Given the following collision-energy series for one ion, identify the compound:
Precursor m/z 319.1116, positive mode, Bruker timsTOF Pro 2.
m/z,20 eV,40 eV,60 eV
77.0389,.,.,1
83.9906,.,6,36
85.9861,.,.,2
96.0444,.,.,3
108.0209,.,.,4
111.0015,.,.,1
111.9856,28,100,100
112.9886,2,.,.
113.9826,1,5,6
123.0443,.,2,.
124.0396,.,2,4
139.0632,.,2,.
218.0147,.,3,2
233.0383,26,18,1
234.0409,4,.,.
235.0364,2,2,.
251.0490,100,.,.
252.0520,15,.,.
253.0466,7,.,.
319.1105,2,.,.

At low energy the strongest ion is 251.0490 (C11H11N2O3S+), but at high energy 111.9856 (C4H2NOS+) outgrows it.
- Precursor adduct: [M+H]+
- What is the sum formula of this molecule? C16H18N2O3S
- Putative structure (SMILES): COc1ccc(NC(=O)c2cscn2)cc1OC1CCCC1
